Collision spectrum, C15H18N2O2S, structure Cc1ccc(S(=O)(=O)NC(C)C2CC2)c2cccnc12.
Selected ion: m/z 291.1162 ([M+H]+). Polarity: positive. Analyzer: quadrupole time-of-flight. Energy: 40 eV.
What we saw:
225.051, 0.06 / 223.054, 0.81 / 160.075, 0.06 / 159.068, 0.05 / 143.074, 1.00 / 142.066, 0.06
